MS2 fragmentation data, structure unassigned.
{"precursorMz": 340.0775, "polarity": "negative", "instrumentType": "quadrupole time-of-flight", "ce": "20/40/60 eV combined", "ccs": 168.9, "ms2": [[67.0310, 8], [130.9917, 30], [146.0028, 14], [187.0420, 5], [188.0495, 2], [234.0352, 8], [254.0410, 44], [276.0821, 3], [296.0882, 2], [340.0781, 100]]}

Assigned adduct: [M-H]-. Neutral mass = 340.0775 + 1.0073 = 341.0848 Da.
formula_candidates=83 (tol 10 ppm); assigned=C14H16FN3O4S; error=+0.6 ppm; rdbe=8
What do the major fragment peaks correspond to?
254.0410 C10H9FN3O2S-, loss of C4H6O2
146.0028 C3H4N3O2S-, loss of C11H11FO2
130.9917 C3H3N2O2S-, loss of C11H12FNO2
Fragment-to-structure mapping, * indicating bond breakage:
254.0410 *c1ccc(F)c(CNS(=O)(=O)c2cn(*)cn2)c1
146.0028 *NS(=O)(=O)c1cn(*)cn1
130.9917 *n1cnc(S(*)(=O)=O)c1
Formula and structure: C14H16FN3O4S; n1cn(C(C)C)cc1S(=O)(=O)NCc1cc(C(=O)O)ccc1F
